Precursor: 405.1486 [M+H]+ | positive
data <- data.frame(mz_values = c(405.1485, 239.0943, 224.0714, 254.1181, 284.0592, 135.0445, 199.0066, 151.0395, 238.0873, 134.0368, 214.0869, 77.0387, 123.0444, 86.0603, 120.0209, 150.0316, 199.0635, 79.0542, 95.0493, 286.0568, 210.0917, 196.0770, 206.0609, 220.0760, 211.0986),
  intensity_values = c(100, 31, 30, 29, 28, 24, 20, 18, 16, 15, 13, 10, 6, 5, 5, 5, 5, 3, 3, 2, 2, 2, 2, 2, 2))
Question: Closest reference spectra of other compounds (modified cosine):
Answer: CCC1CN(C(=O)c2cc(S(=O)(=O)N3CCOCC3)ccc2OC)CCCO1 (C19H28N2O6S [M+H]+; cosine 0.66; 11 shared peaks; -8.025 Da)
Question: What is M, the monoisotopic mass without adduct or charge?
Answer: 404.1406
Question: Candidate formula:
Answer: C20H24N2O5S
Question: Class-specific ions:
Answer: 135.0445 = methylenedioxybenzyl or methoxybenzoyl; 77.0387 = phenyl
Question: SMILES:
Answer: COc1ccc(S(=O)(=O)N2CCOCC2)cc1C(=O)Nc1cc(C)cc(C)c1
Question: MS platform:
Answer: Bruker timsTOF Pro 2
Question: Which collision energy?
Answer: 20/40/60 eV combined
Question: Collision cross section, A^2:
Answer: 206.3
